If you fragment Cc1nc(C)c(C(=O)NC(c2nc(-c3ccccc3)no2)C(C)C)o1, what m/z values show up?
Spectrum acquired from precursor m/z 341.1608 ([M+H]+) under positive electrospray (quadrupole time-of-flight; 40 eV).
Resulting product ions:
peak_mz	INTENSITY	assignment
68.050	3	C4H6N+
72.082	4	C4H10N+
84.045	3	C4H6NO+
96.045	63	C5H6NO+
98.061	32	C5H8NO+
104.050	3
109.065	4
124.040	97	C6H6NO2+
195.114	100	C10H15N2O2+
